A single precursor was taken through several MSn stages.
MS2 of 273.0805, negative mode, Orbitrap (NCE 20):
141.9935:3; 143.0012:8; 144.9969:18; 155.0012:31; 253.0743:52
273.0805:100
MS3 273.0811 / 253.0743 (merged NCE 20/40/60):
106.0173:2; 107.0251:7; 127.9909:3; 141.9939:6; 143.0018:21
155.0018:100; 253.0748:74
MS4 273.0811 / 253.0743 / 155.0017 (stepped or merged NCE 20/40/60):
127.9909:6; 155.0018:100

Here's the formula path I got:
C12H15ClFN2O2-, minus FH gives C12H14ClN2O2-
Question: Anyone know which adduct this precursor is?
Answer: [M-H]-
Question: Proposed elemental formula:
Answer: C12H16ClFN2O2
Question: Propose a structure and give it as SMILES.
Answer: C(CNc1c(F)cncc1Cl)C1(O)CCOCC1
